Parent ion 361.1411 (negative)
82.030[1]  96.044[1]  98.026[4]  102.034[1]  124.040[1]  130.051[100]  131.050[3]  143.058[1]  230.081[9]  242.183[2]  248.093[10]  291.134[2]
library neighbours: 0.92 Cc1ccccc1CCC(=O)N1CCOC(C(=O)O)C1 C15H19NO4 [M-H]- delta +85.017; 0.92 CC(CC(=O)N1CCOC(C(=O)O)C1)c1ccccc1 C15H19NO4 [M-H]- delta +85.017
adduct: [M-H]-
formula: C18H22N2O6
precursor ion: C18H21N2O6-
fragments: 230.081 C13H12NO3-, 130.051 C5H8NO3-, 98.026 C4H4NO2-
groups: carboxylic acid, amide, lactam, methoxy, benzene ring, morpholine
smiles: COc1ccc(CN2CC(C(=O)N3CCOC(C(=O)O)C3)CC2=O)cc1
name: 4-{1-[(4-methoxyphenyl)methyl]-5-oxopyrrolidine-3-carbonyl}morpholine-2-carboxylic acid
instrument: Bruker timsTOF Pro 2
collision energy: 40 eV
ccs: 182.2
